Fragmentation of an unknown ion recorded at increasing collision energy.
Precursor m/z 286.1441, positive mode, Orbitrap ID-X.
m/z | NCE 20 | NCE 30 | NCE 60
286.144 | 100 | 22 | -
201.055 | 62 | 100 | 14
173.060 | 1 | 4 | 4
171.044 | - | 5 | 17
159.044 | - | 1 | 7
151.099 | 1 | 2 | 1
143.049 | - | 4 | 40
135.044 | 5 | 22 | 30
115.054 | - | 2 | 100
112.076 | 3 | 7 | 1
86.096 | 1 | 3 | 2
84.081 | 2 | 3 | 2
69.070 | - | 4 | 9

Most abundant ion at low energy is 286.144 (C17H20NO3+); at high energy it is 115.054 (C9H7+).
ADDUCT: [M+H]+
FRAGMENTS: 201.055 C12H9O3+; 171.044 C11H7O2+; 143.049 C10H7O+; 135.044 C8H7O2+; 115.054 C9H7+
FORMULA: C17H19NO3
SMILES: O1COc2ccc(C=CC=CC(=O)N3CCCCC3)cc21
NAME: piperine
MAIN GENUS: Piper
